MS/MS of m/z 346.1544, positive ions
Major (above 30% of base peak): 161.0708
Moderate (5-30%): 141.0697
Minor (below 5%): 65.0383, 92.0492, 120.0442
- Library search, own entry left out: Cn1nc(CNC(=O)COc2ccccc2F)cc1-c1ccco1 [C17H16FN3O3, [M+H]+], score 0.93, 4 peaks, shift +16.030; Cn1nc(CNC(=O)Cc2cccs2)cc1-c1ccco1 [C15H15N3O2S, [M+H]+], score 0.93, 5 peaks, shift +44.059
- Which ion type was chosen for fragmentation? [M+H]+
- Formula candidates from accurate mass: C16H20ClN7 (+0.7 ppm), C11H25F2N5OS2 (+0.8 ppm), C21H19N3O2 (-1.7 ppm); 28 CHNOPSFCl formulas within 5 ppm
- From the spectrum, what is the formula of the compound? C21H19N3O2
- Any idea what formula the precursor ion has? C21H20N3O2+
- Annotated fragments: 161.0708 C9H9N2O+; 141.0697 C11H9+
- Can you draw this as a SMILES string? Cn1nc(CNC(=O)Cc2cccc3ccccc23)cc1-c1ccco1
- MS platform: Orbitrap ID-X
- Which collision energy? NCE 60
